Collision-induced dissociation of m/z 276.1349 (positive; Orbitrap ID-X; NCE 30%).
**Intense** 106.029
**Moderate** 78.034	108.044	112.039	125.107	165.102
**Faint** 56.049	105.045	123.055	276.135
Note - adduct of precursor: [M+H]+. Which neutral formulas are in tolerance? C14H17N3O3 (+2.3 ppm), C13H22ClNO3 (-4.4 ppm), C11H21ClF3NO (+4.5 ppm); 8 CHNOPSFCl formulas within 5 ppm. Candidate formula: C14H17N3O3. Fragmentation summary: 165.102 C9H13N2O+, 125.107 C7H13N2+, 112.039 C5H6NO2+, 108.044 C6H6NO+, 106.029 C6H4NO+, 78.034 C5H4N+. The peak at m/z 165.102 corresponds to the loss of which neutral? C5H5NO2. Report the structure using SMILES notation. C(CC)N(C(=O)c1cccnc1)C1CC(=O)N(C)C1=O.
